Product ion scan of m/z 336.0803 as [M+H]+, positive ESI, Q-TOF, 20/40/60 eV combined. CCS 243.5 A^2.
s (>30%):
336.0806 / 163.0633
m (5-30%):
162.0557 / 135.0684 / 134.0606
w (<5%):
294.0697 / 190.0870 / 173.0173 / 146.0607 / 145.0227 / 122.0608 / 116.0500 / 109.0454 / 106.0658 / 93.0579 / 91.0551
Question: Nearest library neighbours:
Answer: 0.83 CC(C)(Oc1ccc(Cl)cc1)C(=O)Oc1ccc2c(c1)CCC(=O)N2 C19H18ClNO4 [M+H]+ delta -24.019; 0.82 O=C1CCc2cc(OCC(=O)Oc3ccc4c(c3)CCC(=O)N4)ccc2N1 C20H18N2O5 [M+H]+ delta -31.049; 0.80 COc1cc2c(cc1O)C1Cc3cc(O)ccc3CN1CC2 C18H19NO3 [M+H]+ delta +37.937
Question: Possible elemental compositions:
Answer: C17H15ClFNO3 (+1.7 ppm), C7H13ClF3N7O3 (+2.9 ppm), C12H21ClF3NS2 (-7.7 ppm); 89 CHNOPSFCl formulas within 10 ppm
Question: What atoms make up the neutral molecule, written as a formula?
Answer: C17H15ClFNO3
Question: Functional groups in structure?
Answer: lactam, benzene ring, aryl fluoride, aryl chloride
Question: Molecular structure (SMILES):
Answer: O=C1CCc2ccc(OCCOc3ccc(F)cc3Cl)cc2N1
